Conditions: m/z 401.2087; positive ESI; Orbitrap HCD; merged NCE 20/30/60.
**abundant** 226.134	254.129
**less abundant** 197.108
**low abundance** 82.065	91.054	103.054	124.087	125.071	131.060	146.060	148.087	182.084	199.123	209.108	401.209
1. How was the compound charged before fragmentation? [M+H]+
2. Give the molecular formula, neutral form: C23H24N6O
3. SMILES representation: Cc1cc(C)nc(NC(Cc2ccccc2)C(=O)NCc2nc3ccccc3[nH]2)n1
